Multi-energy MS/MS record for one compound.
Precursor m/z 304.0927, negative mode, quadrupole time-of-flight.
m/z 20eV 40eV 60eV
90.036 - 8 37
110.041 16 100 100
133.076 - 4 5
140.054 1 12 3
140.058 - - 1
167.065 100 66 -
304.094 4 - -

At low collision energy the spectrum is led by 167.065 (C8H11N2S-); at high energy, 110.041 (C6H5FN-) takes over.
The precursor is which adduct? [M-H]-
Empirical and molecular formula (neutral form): C15H16FN3OS
Suggested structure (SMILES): c1(NC(=O)Nc2ccccc2F)nc2c(s1)CC(C)CC2
Identify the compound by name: 1-(2-fluorophenyl)-3-(6-methyl-4,5,6,7-tetrahydro-1,3-benzothiazol-2-yl)urea
